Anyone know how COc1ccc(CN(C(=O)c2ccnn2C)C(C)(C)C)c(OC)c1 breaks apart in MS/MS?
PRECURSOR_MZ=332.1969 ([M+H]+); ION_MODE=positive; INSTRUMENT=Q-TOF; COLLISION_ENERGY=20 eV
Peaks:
{"moz": [332.1973,151.0758,138.0668,276.1354,109.0406,194.1296], "I": [1.00,0.96,0.66,0.15,0.07,0.05], "label": ["C18H26N3O3+","C9H11O2+","C6H8N3O+","C14H18N3O3+","C5H5N2O+","C10H16N3O+"]}
